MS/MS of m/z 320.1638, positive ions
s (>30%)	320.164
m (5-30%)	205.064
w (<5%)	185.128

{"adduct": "[M+H]+", "neutral_mass": "319.1566", "candidate_formulas": "C13H25N3O4S (-0.2 ppm), C11H19F2N7O2 (-1.0 ppm), C10H23F2N3O6 (+3.2 ppm), C14H21N7S (-4.4 ppm), C15H26ClNO4 (+4.7 ppm); 14 CHNOPSFCl formulas within 5 ppm", "formula": "C13H25N3O4S", "rdbe": "3", "smiles": "CC1(C)COCCN1CCNC(=O)N1CCS(=O)(=O)CC1", "instrument": "Orbitrap ID-X", "collision_energy": "NCE 20%"}
